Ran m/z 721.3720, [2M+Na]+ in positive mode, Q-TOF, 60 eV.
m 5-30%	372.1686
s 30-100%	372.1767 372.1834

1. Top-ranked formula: C20H23N5O
